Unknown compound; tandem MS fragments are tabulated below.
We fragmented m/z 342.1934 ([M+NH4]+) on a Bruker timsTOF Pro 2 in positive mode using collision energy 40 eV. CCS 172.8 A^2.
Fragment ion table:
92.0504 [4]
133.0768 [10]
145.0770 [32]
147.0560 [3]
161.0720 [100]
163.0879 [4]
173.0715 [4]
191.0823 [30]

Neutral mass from [M+NH4]+: 342.1934 - 18.0338 = 324.1596 Da.
33 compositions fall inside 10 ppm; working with C18H20N4O2 (+2.9 ppm; RDBE 11).
Sub-formulas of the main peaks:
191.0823 C10H11N2O2+, loss of C8H13N3
161.0720 C9H9N2O+, loss of C9H15N3O
145.0770 C9H9N2+, loss of C9H15N3O2
133.0768 C8H9N2+, loss of C10H15N3O2
92.0504 C6H6N+, loss of C12H18N4O2
Fragment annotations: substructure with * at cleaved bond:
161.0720 *CCN(Cc1ccccn1)C(*)=O
133.0768 *CCN(*)Cc1ccccn1
92.0504 *Cc1ccccn1
Answer: N-(2-cyanoethyl)-6-(propan-2-yloxy)-N-[(pyridin-2-yl)methyl]pyridine-3-carboxamide; C18H20N4O2; CC(C)Oc1ccc(C(=O)N(CCC#N)Cc2ccccn2)cn1
